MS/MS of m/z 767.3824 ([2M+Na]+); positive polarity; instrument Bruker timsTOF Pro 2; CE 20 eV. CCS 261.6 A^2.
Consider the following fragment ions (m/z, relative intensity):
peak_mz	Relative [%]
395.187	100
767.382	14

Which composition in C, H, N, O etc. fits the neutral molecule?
C20H25FN4O2
double_bond_equivalents:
10
